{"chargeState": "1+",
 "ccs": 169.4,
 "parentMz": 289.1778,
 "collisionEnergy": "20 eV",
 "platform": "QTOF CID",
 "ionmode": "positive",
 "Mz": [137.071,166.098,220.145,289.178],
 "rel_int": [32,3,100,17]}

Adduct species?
[M+H]+
Proposed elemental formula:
C14H20N6O
Composition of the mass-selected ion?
C14H21N6O+
Which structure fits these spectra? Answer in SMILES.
CC(C)n1ccc(C(=O)N2CCCC(n3cncn3)C2)n1
